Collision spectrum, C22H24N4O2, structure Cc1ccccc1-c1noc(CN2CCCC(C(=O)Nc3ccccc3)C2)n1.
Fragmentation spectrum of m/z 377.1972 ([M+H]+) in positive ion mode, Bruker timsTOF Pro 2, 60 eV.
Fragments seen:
84.081   188 (C5H10N+); 92.050   143 (C6H6N+); 94.066   133 (C6H8N+); 106.066   1000 (C7H8N+); 112.076   134 (C6H10NO+); 120.045   163 (C7H6NO+); 174.092   630 (C11H12NO+); 217.135   177 (C13H17N2O+)
